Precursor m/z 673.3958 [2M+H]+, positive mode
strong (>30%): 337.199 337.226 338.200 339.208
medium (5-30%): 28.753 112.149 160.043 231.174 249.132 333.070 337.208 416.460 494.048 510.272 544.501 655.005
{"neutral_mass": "336.1950", "formula": "C20H24N4O", "fragments": "337.199 C20H25N4O+", "smiles": "COc1ccc2cc(CN3CCC(c4nncn4C)CC3)ccc2c1", "name": "1-[(6-methoxynaphthalen-2-yl)methyl]-4-(4-methyl-4H-1,2,4-triazol-3-yl)piperidine", "instrument": "Bruker timsTOF Pro 2", "collision_energy": "20 eV", "ccs": "248.9"}
